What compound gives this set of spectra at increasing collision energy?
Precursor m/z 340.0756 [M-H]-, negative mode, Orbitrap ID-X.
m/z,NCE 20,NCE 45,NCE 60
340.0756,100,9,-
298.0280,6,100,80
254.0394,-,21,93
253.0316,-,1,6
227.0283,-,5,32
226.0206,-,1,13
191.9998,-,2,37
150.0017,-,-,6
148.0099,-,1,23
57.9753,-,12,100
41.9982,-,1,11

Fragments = 298.0280 C14H8N3O3S-; 254.0394 C13H8N3OS-; 191.9998 C8H4N2O2S-; 148.0099 C7H4N2S-; 41.9982 CNO-
Formula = C17H15N3O3S
Smiles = CC(C)OC(=O)c1ccc2nc(NC(=O)c3cccnc3)sc2c1
